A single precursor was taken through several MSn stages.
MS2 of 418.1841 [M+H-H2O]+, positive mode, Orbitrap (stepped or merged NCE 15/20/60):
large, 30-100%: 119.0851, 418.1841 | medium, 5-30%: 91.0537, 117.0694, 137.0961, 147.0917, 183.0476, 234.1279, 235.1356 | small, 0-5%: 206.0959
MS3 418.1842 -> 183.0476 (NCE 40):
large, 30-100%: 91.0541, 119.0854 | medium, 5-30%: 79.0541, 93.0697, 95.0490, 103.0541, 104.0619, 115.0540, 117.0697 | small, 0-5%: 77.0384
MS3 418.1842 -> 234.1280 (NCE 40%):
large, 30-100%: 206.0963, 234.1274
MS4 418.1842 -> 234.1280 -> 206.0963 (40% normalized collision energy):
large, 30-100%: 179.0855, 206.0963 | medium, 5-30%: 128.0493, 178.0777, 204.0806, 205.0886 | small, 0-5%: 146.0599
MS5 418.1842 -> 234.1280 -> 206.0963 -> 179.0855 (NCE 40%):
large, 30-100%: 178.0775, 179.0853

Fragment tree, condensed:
C26H28NO2S+ -(C17H17N)-> C9H11O2S+
C26H28NO2S+ -(C9H12O2S)-> C17H16N+ -(C2H4)-> C15H12N+ -(CHN)-> C14H11+
FORMULA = C26H29NO3S
SMILES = Cc1cc(C)c(S(=O)(=O)N2CCCC2C(O)(c2ccccc2)c2ccccc2)c(C)c1
